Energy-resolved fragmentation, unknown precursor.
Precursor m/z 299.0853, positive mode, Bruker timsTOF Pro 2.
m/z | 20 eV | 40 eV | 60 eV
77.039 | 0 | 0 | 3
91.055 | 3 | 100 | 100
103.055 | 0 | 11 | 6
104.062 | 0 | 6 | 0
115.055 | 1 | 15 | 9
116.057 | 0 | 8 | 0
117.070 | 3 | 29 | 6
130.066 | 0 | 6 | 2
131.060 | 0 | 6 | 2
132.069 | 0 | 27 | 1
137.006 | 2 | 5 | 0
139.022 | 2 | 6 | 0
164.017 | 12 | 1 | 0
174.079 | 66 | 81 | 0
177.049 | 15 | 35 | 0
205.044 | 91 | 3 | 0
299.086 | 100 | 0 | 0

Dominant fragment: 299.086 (C16H15N2O2S+) at low energy, 91.055 (C7H7+) at high energy.
adduct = [M+H]+
fragments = 205.044 C10H9N2OS+; 177.049 C9H9N2S+; 174.079 C10H10N2O+; 132.069 C8H8N2+; 91.055 C7H7+
formula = C16H14N2O2S
smiles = Oc1ccccc1SCc1nnc(Cc2ccccc2)o1
